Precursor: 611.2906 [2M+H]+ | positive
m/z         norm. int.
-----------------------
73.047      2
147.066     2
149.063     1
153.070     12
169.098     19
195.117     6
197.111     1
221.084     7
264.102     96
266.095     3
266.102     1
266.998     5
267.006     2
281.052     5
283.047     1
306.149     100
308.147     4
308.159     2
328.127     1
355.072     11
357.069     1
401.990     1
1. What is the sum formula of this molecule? C12H23N3O4S
2. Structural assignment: CC(C)N(CCCNC(=O)C1CCC(=O)N1)S(C)(=O)=O
3. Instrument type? Bruker timsTOF Pro 2
4. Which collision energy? 40 eV
5. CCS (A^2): 229.6
